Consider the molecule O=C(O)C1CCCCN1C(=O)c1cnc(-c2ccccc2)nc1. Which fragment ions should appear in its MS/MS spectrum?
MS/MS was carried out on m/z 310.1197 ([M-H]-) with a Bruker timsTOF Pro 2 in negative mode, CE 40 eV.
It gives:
high [>30%]: 155.062. mid [5-30%]: 136.077, 264.114. low [<5%]: 134.060, 183.057, 235.075, 266.130.
